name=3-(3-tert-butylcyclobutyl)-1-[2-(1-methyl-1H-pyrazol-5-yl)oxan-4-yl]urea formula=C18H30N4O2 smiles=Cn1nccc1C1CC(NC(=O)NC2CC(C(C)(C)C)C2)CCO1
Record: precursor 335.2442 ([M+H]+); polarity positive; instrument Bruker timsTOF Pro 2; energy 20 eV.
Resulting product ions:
Strong [above 30% of base peak] | 109.0762 [C6H9N2+], 165.1026 [C9H13N2O+], 335.2448 [C18H31N4O2+]
Medium [5-30%] | 74.0603 [C3H8NO+], 121.0763 [C7H9N2+], 227.1756 [C12H23N2O2+]
Weak [below 5%] | 135.0912 [C8H11N2+], 147.0918 [C9H11N2+], 171.1490 [C9H19N2O+], 182.1292 [C9H16N3O+], 208.1087 [C10H14N3O2+]
